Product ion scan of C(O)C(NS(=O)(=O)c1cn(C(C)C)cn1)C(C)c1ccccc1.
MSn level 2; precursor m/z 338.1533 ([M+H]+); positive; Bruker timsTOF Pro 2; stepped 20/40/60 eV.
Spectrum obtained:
+++ > 30 % | 91.0549, 105.0706, 130.9917, 173.0386, 190.0653, 338.1540
++ 5–30 % | 77.0389, 79.0545, 103.0550, 131.0863, 148.0185, 192.0623
